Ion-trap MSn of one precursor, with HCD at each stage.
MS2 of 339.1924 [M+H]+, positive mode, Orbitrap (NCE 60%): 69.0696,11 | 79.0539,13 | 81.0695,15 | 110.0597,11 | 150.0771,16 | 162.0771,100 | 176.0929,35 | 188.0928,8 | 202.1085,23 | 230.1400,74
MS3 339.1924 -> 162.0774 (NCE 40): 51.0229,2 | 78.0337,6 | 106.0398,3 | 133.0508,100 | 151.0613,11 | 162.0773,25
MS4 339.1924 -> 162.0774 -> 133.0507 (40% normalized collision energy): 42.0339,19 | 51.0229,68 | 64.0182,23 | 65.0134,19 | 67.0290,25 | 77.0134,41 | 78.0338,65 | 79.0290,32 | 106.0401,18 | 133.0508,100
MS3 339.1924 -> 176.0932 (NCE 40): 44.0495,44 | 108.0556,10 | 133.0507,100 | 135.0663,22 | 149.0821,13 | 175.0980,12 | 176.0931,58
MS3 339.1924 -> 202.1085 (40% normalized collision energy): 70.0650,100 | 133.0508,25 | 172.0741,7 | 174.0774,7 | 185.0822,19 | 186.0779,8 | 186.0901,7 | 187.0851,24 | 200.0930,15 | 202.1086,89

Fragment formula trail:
C18H23N6O+ -(C11H15NO)-> C7H8N5+ -(CH3N)-> C6H5N4+
C18H23N6O+ -(C10H13NO)-> C8H10N5+
C18H23N6O+ -(C8H11NO)-> C10H12N5+
- Neutral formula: C18H22N6O
- Annotated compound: 3-methyl-2-[(1-{1-methyl-1H-pyrazolo[3,4-d]pyrimidin-4-yl}piperidin-4-yl)methoxy]pyridine
- SMILES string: Cc1cccnc1OCC1CCN(c2ncnc3c2cnn3C)CC1
